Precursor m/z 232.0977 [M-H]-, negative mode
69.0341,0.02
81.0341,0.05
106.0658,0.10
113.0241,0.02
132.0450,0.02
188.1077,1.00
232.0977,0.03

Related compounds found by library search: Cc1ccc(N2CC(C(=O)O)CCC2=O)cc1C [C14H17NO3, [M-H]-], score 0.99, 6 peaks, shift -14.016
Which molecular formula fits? C13H15NO3
What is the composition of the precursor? C13H14NO3-
Major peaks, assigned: 188.1077 C12H14NO-, 106.0658 C7H8N-, 81.0341 C5H5O-
Rings/DBs: 7
Name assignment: 1-(2-methylphenyl)-6-oxopiperidine-3-carboxylic acid
Identify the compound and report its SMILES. Cc1ccccc1N1CC(C(=O)O)CCC1=O
Instrument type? Orbitrap ID-X
Collision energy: NCE 30
